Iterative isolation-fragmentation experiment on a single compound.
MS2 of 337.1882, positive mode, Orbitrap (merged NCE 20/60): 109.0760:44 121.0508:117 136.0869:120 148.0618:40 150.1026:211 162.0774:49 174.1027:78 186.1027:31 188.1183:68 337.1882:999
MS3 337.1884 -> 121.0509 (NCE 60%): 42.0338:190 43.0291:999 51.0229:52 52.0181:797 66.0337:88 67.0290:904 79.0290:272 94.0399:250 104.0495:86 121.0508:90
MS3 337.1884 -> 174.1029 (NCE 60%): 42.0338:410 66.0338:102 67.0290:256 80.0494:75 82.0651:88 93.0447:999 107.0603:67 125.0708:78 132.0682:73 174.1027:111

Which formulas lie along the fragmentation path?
C17H21N8+ -(C12H16N4)-> C5H5N4+
C17H21N8+ -(C7H9N5)-> C10H12N3+
ADDUCT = [M+H]+
FORMULA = C17H20N8
SMILES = Cc1cc(C)nc(N2CC3CN(c4ccc5nncn5n4)CC3C2)n1
